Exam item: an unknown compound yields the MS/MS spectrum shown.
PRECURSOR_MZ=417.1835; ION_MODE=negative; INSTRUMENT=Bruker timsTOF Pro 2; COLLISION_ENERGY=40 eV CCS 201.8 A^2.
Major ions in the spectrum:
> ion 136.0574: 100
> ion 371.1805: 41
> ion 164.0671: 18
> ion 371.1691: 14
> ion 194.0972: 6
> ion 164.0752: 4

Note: [M+HCOO]- assumed; M = 417.1835 - 44.9982 = 372.1853 Da.
Of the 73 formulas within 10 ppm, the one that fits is C21H25FN2O3 (+1.0 ppm, RDBE 10).
Main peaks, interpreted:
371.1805 C21H24FN2O3-, loss of formic acid from the adduct (CH2O2)
136.0574 C8H7FN-, loss of C14H19NO5
For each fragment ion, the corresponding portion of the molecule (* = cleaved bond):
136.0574 *NCC(*)c1ccc(F)cc1
Record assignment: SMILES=c1(C(=O)NCC(c2ccc(F)cc2)N2CCOCC2)cccc(COC)c1; formula=C21H25FN2O3
